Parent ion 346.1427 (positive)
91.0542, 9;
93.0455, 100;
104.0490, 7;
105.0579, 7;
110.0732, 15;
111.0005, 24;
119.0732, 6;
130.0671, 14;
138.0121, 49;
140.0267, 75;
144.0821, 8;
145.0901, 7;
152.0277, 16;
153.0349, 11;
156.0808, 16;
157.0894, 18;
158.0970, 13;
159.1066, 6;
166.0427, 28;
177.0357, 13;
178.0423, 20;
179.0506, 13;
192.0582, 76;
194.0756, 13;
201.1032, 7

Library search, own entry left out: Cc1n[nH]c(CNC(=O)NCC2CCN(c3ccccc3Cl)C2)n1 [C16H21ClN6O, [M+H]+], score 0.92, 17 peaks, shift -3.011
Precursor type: [M+H]+
Formula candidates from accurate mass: C17H20ClN5O (-0.6 ppm), C13H21FN5O3P (-3.4 ppm), C10H23N3O10 (-8.5 ppm); 63 CHNOPSFCl formulas within 10 ppm
Q: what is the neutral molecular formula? C17H20ClN5O
What's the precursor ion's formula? C17H21ClN5O+
Label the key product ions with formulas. 192.0582 C11H11ClN+; 140.0267 C7H7ClN+; 93.0455 C5H5N2+
Which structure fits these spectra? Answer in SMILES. O=C(NCc1cnccn1)NCC1CCN(c2ccc(Cl)cc2)C1
Instrument: Bruker timsTOF Pro 2
CE: 60 eV
CCS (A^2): 180.2
